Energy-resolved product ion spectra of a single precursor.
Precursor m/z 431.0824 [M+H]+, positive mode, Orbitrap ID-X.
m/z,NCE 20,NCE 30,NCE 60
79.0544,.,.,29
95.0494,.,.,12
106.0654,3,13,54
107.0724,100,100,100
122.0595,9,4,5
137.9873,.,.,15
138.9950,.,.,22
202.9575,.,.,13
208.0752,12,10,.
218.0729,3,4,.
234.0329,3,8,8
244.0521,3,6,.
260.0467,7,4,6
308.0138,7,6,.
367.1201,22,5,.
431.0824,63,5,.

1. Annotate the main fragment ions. 208.0752 C14H10NO+, 138.9950 C7H4ClO+, 137.9873 C7H3ClO+, 107.0724 C7H9N+, 106.0654 C7H8N+, 95.0494 C6H7O+, 79.0544 C6H7+
2. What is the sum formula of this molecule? C21H19ClN2O4S
3. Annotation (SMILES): COc1ccc(NC(=O)c2ccc(Cl)c(S(=O)(=O)Nc3cccc(C)c3)c2)cc1
